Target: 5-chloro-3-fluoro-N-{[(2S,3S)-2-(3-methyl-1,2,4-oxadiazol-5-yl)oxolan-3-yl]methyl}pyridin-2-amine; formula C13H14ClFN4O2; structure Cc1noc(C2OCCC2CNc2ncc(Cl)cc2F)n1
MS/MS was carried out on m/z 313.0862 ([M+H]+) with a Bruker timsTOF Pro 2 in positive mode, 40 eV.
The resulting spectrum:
DOMINANT [30-100%] | 159.0124
INTERMEDIATE [5-30%] | 83.0496
MINOR [0-5%] | 69.0454 97.0291 129.9860
CCS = 164.7
